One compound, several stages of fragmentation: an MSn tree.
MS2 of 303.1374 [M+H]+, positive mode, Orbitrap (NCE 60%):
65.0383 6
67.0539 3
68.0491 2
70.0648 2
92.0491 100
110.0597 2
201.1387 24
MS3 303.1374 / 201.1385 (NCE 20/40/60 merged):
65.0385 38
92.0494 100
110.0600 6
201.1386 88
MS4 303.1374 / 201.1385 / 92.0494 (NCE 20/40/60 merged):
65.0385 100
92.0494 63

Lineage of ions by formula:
C16H20ClN4+, minus C3H3ClN2 gives C13H17N2+, minus C7H11N gives C6H6N+
{"formula": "C16H19ClN4", "smiles": "Clc1cnn(C2CC3CCC(C2)N3Cc2cccnc2)c1"}
